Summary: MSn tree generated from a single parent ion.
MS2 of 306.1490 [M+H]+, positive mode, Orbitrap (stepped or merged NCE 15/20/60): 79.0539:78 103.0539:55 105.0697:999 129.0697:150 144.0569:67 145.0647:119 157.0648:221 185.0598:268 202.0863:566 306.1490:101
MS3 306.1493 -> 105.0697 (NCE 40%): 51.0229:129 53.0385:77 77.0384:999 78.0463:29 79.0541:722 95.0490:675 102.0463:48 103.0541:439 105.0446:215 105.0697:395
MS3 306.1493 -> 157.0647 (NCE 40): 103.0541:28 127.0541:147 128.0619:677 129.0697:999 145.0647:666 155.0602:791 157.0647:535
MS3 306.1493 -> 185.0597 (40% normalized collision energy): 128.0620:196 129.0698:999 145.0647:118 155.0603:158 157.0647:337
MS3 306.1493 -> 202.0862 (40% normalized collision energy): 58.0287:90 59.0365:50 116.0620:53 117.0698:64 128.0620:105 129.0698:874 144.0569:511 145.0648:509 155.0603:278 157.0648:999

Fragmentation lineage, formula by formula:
C20H20NO2+ -(C12H11NO2)-> C8H9+
C20H20NO2+ -(C9H11NO)-> C11H9O+
C20H20NO2+ -(C8H11N)-> C12H9O2+
C20H20NO2+ -(C8H8)-> C12H12NO2+
Q: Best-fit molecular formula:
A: C20H19NO2
Q: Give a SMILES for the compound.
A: CC(NC(=O)COc1cccc2ccccc12)c1ccccc1
